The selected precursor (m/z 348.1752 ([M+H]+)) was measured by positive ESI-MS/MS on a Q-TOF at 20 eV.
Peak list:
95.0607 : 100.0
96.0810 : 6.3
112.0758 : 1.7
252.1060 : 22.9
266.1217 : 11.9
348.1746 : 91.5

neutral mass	347.1667
precursor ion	C18H26N3O2S+
fragments	266.1217 C14H20NO2S+, 252.1060 C13H18NO2S+, 96.0810 C6H10N+, 95.0607 C5H7N2+
formula	C18H25N3O2S
rdbe	8
groups	secondary amine; benzene ring; pyrazole
smiles	Cc1ccc(S(=O)(=O)C2CCCCC2NCc2ccnn2C)cc1
name	N-[(1-methyl-1H-pyrazol-5-yl)methyl]-2-(4-methylbenzenesulfonyl)cyclohexan-1-amine
